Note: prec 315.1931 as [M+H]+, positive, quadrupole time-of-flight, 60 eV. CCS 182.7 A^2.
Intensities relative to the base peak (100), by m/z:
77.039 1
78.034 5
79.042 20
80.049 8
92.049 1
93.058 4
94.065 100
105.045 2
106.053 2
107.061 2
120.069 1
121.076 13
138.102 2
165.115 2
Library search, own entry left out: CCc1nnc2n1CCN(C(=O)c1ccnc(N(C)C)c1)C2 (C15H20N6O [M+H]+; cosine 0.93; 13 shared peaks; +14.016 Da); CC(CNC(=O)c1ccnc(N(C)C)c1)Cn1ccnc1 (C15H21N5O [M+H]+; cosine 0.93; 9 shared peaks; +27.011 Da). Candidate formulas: C16H22N6O (+1.0 ppm), C15H26F4O2 (-3.4 ppm), C14H27N4O2P (-4.3 ppm), C11H22F4N6 (+5.1 ppm), C12H28ClFN4O2 (-8.5 ppm); 23 CHNOPSFCl formulas within 10 ppm. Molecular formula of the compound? C16H22N6O. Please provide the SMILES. CC(C)c1nnc2n1CCN(C(=O)c1ccnc(N(C)C)c1)C2.
